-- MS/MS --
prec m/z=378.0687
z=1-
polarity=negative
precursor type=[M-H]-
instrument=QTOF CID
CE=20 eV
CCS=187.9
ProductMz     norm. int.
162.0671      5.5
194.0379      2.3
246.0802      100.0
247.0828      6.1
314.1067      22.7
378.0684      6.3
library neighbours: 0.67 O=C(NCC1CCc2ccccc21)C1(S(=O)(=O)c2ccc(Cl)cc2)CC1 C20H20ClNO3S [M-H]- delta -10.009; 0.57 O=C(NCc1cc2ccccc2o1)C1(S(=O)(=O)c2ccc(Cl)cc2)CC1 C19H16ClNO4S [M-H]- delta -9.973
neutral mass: 379.0757
formula: C17H18ClN3O3S
precursor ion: C17H17ClN3O3S-
fragments: 162.0671 C8H8N3O-
rdbe: 10
smiles: O=C(NC1CCc2[nH]ncc2C1)C1(S(=O)(=O)c2ccc(Cl)cc2)CC1
